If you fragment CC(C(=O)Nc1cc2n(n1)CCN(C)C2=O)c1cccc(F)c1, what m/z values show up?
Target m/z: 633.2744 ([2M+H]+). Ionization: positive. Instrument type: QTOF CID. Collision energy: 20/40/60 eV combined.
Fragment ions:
+++ (above 30% of base peak) at m/z 317.141 [C16H18FN4O2+].
++ (5-30%) at m/z 167.094, 123.060 [C8H8F+].
+ (below 5%) at m/z 177.079.
Collision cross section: 233.9
